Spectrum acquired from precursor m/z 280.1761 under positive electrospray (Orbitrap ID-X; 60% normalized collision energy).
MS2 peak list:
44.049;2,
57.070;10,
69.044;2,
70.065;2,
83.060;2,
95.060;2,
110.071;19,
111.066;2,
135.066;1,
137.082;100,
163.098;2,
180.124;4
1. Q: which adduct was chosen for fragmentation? [M+H]+
2. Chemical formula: C13H21N5O2
3. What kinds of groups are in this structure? carbamate; piperazine; pyrimidine
4. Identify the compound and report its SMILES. C(C)(C)(C)OC(=O)N1CCN(c2ncc(N)cn2)CC1
5. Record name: tert-butyl 4-(5-aminopyrimidin-2-yl)piperazine-1-carboxylate
